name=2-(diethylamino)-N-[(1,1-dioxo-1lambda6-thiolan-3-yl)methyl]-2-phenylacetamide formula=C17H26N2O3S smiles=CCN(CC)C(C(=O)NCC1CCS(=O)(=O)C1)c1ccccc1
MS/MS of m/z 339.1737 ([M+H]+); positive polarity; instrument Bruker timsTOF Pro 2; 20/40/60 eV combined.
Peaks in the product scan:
high [30-100%]	339.1741 [C17H27N2O3S+], 238.0905 [C12H16NO2S+], 162.1288 [C11H16N+]
mid [5-30%]	266.0856 [C13H16NO3S+], 134.0975 [C9H12N+], 133.0332 [C5H9O2S+]
low [0-5%]	146.0972 [C10H12N+], 107.0500, 106.0660 [C7H8N+], 91.0551 [C7H7+], 79.0548 [C6H7+]
